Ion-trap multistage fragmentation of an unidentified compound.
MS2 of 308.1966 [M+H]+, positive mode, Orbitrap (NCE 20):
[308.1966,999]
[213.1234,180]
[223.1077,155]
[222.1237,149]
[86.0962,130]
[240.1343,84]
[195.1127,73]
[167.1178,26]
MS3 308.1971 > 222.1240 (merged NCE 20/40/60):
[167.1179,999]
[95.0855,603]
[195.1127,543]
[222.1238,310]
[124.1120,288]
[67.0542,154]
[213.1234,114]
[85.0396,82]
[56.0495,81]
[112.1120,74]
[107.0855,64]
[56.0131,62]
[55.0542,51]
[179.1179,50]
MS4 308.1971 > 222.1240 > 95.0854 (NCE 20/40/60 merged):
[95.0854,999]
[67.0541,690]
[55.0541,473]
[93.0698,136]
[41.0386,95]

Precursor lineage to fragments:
C16H26N3O3+ -(C5H10O)-> C11H16N3O2+ -(C4H5N3O2)-> C7H11+
Provide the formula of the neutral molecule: C16H25N3O3
Class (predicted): Amino acids, peptides, and analogues
SMILES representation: CC1CCCCC12NC(=O)N(CC(=O)NC1CCCC1)C2=O
What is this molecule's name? N-cyclopentyl-2-(6-methyl-2,4-dioxo-1,3-diazaspiro(4.5)decan-3-yl)acetamide
